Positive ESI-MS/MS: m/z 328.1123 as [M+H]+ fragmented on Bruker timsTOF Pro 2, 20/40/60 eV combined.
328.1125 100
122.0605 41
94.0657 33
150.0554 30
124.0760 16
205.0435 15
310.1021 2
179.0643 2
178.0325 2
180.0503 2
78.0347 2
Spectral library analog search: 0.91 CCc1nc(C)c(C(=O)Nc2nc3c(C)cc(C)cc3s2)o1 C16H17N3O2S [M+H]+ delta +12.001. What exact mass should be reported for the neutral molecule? 327.1041. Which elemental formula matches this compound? C17H17N3O2S. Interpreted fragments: 205.0435 C10H9N2OS+; 150.0554 C8H8NO2+; 124.0760 C7H10NO+; 122.0605 C7H8NO+; 94.0657 C6H8N+. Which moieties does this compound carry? amide; benzene ring; thiazole. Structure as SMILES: Cc1cc(C)c2nc(NC(=O)c3oc(C4CC4)nc3C)sc2c1.
